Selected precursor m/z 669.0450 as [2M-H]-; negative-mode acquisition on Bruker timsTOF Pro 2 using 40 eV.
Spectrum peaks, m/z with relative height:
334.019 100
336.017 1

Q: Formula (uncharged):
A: C15H10FNO5S
Q: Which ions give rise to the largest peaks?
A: 334.019 C15H9FNO5S-
